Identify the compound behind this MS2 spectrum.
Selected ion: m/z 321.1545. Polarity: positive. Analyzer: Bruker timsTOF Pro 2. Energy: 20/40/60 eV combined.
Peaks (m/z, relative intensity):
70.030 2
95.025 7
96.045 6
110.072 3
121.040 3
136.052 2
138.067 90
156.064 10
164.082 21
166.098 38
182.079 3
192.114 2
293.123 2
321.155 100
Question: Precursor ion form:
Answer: [M+H]+
Question: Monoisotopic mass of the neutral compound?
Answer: 320.1460
Question: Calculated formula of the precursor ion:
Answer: C13H20F3N4O2+
Question: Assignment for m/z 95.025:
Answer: C4H3N2O+
Question: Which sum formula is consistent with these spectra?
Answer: C13H19F3N4O2
Question: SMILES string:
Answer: c1(OCC)ccnc(N2CCN(CC(O)C(F)(F)F)CC2)n1
